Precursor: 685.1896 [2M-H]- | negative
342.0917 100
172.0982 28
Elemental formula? C16H19ClFNO4. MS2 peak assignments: 342.0917 C16H18ClFNO4-; 172.0982 C8H14NO3-. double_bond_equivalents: 7. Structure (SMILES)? O=C(Cc1ccc(F)cc1Cl)NCC(C(=O)O)C1CCOCC1. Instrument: Bruker timsTOF Pro 2. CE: 40 eV. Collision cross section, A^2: 249.4.
